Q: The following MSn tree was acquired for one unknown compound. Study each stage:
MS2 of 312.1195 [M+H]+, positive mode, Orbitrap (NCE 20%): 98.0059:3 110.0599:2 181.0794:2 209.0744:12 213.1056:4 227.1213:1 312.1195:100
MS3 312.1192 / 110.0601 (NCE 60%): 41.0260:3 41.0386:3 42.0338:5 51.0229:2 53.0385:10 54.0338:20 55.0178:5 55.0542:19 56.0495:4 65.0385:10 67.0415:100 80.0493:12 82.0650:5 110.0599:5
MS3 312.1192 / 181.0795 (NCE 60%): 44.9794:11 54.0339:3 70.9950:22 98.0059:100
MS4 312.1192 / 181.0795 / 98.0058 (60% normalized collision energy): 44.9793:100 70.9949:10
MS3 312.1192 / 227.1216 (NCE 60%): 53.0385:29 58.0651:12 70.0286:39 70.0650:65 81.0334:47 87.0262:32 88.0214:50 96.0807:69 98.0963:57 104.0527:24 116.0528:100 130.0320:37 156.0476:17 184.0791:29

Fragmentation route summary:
C14H22N3OS2+, minus C8H14N2S2 gives C6H8NO+
C14H22N3OS2+, minus C5H9NOS gives C9H13N2S+, minus C5H9N gives C4H4NS+
C14H22N3OS2+, minus C3H3NS gives C11H19N2OS+
{"formula": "C14H21N3OS2", "smiles": "O=C(C1CCCN(Cc2cncs2)C1)N1CCSCC1"}
